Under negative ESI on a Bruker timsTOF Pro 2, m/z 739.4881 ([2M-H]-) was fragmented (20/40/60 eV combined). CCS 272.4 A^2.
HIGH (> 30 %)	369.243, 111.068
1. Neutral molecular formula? C20H30N6O
2. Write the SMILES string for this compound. CCC1(CNC(=O)NC(C)c2nc[nH]n2)CCN(Cc2ccccc2)CC1
